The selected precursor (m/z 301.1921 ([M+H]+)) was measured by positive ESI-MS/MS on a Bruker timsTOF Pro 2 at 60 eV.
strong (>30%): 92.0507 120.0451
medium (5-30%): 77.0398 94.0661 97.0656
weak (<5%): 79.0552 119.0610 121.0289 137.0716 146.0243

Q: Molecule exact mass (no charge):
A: 300.1838
Q: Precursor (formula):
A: C18H25N2O2+
Q: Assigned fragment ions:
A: 120.0451 C7H6NO+, 94.0661 C6H8N+, 92.0507 C6H6N+
Q: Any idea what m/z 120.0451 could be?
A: C7H6NO+
Q: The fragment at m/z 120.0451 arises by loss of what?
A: C11H19NO
Q: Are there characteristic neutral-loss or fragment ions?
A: 77.0398 = phenyl
Q: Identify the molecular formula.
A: C18H24N2O2
Q: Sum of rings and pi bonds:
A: 8
Q: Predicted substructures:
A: amide, benzene ring
Q: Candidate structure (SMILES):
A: CC1(C)CC1C(=O)Nc1ccc(C(=O)NC2CCCC2)cc1
Q: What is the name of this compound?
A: N-cyclopentyl-4-[(1S)-2,2-dimethylcyclopropaneamido]benzamide
